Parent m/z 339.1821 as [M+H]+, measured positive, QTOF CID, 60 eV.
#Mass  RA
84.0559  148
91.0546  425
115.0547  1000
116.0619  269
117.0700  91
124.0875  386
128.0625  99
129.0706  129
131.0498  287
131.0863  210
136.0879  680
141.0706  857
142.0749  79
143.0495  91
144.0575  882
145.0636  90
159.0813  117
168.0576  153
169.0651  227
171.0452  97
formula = C19H22N4O2
smiles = Cc1nnc(CNC(=O)C2CC23CCOc2ccccc23)n1C1CC1
